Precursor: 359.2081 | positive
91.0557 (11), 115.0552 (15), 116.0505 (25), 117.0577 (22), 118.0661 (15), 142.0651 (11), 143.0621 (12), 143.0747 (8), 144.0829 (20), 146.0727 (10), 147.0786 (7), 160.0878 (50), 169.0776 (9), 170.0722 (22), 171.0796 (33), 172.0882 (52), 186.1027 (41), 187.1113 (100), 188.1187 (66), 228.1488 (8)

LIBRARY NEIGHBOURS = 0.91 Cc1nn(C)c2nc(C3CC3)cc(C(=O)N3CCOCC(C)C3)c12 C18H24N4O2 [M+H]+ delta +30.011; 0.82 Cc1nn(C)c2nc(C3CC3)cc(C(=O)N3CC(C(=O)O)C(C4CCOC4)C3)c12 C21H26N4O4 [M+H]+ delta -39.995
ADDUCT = [M+H]+
CANDIDATE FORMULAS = C19H26N4O3 (+0.9 ppm), C14H27ClN8O (+3.3 ppm), C13H28F2N4O5 (-5.5 ppm), C17H25F3N4O (+7.8 ppm), C11H27FN6O6 (+9.0 ppm); 45 CHNOPSFCl formulas within 10 ppm
FORMULA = C19H26N4O3
FRAGMENTS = 188.1187 C11H14N3+; 186.1027 C11H12N3+; 172.0882 C10H10N3+; 170.0722 C10H8N3+; 160.0878 C9H10N3+
GROUPS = amide; alcohol; pyridine; pyrrolidine; pyrazole
SMILES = CCOC1CN(C(=O)c2cc(C3CC3)nc3c2c(C)nn3C)CC1CO
INSTRUMENT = Bruker timsTOF Pro 2
COLLISION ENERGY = 60 eV
CCS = 191.7
